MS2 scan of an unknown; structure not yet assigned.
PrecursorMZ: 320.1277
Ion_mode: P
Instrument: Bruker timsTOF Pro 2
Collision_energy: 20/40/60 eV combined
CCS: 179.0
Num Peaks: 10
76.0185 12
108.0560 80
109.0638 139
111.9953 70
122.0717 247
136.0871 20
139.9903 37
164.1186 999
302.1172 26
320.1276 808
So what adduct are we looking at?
[M+H]+
Best-fit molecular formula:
C15H18ClN5O
Deduced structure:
O=C(NCCc1nnc2n1CCCCC2)c1cncc(Cl)c1
